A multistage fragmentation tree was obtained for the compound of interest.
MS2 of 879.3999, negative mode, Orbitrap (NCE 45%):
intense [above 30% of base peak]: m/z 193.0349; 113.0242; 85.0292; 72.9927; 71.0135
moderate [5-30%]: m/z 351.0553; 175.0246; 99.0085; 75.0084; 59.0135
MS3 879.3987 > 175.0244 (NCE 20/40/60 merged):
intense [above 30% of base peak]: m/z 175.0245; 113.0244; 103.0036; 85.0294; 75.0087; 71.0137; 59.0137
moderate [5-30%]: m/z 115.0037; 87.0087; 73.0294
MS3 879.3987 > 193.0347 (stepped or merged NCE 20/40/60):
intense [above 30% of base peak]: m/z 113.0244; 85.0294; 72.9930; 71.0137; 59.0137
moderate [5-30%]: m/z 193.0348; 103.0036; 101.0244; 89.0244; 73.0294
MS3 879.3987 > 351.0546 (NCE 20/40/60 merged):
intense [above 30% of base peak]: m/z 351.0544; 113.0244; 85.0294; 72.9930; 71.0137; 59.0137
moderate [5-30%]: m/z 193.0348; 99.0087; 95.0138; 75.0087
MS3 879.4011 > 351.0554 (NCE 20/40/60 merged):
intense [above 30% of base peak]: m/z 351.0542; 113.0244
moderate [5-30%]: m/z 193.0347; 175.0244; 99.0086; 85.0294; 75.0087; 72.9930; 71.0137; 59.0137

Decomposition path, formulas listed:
C44H63O18- -(C38H56O12)-> C6H7O6-
C44H63O18- -(C38H54O11)-> C6H9O7-
C44H63O18- -(C32H48O6)-> C12H15O12-
C44H63O18- -(C32H48O6)-> C12H15O12-
1. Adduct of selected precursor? [M-H]-
2. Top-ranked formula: C44H64O18
3. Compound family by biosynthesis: Terpenoids; Triterpenoids; Oleanane triterpenoids
4. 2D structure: CC(=O)OC1CC(C)(C(=O)O)CC2C3=CC(=O)C4C5(C)CCC(OC6OC(C(=O)O)C(O)C(O)C6OC6OC(C(=O)O)C(O)C(O)C6O)C(C)(C)C5CCC4(C)C3(C)CCC12C
5. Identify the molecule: 22-Acetoxyglycyrrhizin
